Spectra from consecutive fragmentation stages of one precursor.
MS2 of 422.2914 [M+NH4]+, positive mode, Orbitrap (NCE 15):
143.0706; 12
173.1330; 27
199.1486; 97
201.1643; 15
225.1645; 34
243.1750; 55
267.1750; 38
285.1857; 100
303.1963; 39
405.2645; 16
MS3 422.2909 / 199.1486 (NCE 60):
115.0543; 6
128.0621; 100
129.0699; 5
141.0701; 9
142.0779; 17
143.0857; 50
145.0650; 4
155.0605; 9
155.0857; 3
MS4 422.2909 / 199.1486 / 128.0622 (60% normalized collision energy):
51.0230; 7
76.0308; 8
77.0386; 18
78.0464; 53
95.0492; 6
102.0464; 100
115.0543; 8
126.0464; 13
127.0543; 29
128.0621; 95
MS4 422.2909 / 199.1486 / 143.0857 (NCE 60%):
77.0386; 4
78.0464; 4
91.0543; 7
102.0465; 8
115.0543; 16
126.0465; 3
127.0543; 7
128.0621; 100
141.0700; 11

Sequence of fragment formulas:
C24H40NO5+, minus C9H21NO5 gives C15H19+, minus C5H11 gives C10H8+
C24H40NO5+, minus C9H21NO5 gives C15H19+, minus C4H8 gives C11H11+
Formula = C24H36O5
Smiles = CCC(C)C(=O)OC1CC(C)C=C2C=CC(C)C(CCC3CC(O)CC(=O)O3)C21
Name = lovastatin
Reported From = Aspergillus terreus, Monascus ruber, Monascus purpureus, Monascus pilosus, among others
